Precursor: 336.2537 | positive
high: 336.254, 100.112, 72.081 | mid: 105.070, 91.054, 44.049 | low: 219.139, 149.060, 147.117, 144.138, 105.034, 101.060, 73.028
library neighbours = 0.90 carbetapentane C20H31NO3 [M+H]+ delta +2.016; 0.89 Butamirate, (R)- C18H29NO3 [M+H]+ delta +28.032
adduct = [M+H]+
neutral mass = 335.2460
formula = C20H33NO3
fragments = 101.060 C5H9O2+; 100.112 C6H14N+; 73.028 C3H5O2+; 72.081 C4H10N+; 44.049 C2H6N+
class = Benzene and substituted derivatives / Phenylpropanes
smiles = N(CC)(CC)CCOCCOC(=O)C(CC)(CC)c1ccccc1
name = Oxeladin
instrument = Orbitrap ID-X
collision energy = NCE 20/45/60 merged
